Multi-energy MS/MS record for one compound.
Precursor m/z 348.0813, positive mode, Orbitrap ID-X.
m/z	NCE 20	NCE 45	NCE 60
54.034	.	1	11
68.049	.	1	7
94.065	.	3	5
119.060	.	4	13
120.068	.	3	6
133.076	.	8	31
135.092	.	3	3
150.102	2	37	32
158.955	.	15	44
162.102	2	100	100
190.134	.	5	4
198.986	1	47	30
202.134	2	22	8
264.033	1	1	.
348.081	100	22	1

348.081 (C15H19BrN5+) dominates at low energy and 162.102 (C9H12N3+) at high energy.
1. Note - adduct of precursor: [M+H]+
2. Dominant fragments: 202.134 C12H16N3+; 198.986 C7H8BrN2+; 162.102 C9H12N3+; 158.955 C4H4BrN2+; 150.102 C8H12N3+; 133.076 C8H9N2+; 119.060 C7H7N2+; 54.034 C3H4N+
3. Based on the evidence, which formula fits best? C15H18BrN5
4. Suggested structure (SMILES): Cc1cc(N2CC(Cn3cc(Br)cn3)C2)nc(C2CC2)n1
